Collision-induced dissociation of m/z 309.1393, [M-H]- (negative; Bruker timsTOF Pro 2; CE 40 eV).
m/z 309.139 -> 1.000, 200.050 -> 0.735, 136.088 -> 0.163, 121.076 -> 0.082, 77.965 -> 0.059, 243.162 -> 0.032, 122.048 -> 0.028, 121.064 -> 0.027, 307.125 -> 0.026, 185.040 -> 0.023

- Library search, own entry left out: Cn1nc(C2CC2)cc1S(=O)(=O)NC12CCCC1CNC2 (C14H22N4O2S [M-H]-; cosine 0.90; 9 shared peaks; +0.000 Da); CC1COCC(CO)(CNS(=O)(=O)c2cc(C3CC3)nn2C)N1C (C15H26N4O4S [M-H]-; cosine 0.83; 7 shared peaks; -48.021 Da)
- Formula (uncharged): C14H22N4O2S
- Molecule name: 3-cyclopropyl-1-methyl-N-{octahydrocyclopenta[b]pyrrol-3a-yl}-1H-pyrazole-5-sulfonamide
- Best-matching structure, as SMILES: Cn1nc(C2CC2)cc1S(=O)(=O)NC12CCCC1NCC2
